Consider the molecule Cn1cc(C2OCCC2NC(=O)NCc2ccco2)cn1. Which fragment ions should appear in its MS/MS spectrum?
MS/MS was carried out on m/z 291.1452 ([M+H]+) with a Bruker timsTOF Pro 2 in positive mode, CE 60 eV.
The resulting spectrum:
large: 80.050 [C5H6N+]	81.034 [C5H5O+]	94.067	95.061 [C5H7N2+]	109.077 [C6H9N2+]
medium: 83.061 [C4H7N2+]	107.061 [C6H7N2+]	134.071 [C7H8N3+]
